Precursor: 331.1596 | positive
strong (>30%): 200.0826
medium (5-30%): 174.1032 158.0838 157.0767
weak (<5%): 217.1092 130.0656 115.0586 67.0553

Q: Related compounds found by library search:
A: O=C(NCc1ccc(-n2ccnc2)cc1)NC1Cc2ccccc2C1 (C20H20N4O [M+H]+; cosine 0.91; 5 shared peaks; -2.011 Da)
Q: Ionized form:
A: [M+H]+
Q: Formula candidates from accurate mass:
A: C17H22N4OS (+2.7 ppm), C19H20F2N2O (-6.2 ppm), C10H19FN10S (+7.4 ppm); 46 CHNOPSFCl formulas within 10 ppm
Q: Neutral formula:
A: C17H22N4OS
Q: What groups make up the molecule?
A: urea; thioether; benzene ring; imidazole
Q: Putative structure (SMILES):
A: CSC1CCC(NC(=O)NCc2cccc(-n3ccnc3)c2)C1
Q: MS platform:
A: Bruker timsTOF Pro 2
Q: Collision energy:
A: 40 eV
Q: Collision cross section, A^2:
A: 179.9
